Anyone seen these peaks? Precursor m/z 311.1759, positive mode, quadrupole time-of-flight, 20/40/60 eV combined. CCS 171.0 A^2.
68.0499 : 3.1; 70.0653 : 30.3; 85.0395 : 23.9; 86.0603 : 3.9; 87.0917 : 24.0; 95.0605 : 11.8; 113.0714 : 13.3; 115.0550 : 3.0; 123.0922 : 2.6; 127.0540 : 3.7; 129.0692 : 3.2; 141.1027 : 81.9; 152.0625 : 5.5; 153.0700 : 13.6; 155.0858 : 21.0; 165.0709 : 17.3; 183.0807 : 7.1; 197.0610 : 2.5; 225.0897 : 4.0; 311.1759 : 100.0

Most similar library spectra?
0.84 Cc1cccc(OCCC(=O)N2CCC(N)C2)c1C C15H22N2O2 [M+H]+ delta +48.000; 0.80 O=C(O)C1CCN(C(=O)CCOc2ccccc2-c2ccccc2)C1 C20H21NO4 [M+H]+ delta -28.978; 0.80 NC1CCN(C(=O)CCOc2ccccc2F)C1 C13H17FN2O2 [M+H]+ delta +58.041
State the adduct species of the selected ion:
[M+H]+
Candidate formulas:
C19H22N2O2 (+1.6 ppm), C13H24F2N2O4 (-5.8 ppm), C17H21F3N2 (+9.5 ppm); 25 CHNOPSFCl formulas within 10 ppm
What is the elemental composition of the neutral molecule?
C19H22N2O2
Which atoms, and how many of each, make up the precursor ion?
C19H23N2O2+
Structure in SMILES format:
NC1CCN(C(=O)CCOc2ccccc2-c2ccccc2)C1
Best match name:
1-[(3R)-3-aminopyrrolidin-1-yl]-3-{[1,1'-biphenyl]-2-yloxy}propan-1-one
